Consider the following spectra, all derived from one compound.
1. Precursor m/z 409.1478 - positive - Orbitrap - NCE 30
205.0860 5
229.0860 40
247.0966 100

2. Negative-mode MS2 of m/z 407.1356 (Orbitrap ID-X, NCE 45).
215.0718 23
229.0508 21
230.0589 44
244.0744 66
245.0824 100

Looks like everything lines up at 408.1405 from 409.1478 as [M+H]+, 408.1429 from 407.1356 as [M-H]- neutral.
Formula: C20H24O9
Fragments: from the [M+H]+ precursor, 247.0966 C14H15O4+, 229.0860 C14H13O3+, 205.0860 C12H13O3+
Name: Tinnevellin glucoside
Smiles: COc1cc(OC2OC(CO)C(O)C(O)C2O)cc2cc(C)c(C(C)=O)c(O)c12
